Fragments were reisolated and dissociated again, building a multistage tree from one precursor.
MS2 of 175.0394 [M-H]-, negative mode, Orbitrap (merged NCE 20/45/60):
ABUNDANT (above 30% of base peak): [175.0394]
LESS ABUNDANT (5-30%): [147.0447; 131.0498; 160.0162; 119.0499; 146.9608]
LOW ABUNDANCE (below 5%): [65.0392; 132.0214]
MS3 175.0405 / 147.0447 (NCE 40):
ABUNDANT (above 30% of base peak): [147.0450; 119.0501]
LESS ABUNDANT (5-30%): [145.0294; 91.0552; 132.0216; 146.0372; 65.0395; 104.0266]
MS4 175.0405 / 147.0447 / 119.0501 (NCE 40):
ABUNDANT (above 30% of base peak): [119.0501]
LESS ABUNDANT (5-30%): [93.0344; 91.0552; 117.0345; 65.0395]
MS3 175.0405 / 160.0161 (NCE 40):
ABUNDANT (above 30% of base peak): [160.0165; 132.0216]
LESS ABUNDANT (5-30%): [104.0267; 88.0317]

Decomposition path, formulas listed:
C10H7O3-, minus CO gives C9H7O2-, minus CO gives C8H7O-
C10H7O3-, minus CH3 gives C9H4O3-
FORMULA	C10H8O3
SMILES	Cc1cc(=O)oc2ccc(O)cc12
NAME	6-Hydroxy-4-methylcoumarin
